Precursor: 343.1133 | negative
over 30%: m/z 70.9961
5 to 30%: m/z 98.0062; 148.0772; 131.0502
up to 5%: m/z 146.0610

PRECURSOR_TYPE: [M-H]-. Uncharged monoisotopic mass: 344.1195. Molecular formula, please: C18H20N2O3S. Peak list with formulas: 148.0772 C9H10NO-, 146.0610 C9H8NO-, 131.0502 C9H7O-, 98.0062 C4H4NS-. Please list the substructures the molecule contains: carboxylic acid; amide; benzene ring; thiazole. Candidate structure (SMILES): Cc1csc(C(NC(=O)CCc2ccc(C(=O)O)cc2)C2CC2)n1. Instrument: Bruker timsTOF Pro 2. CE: 40 eV. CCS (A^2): 189.8.
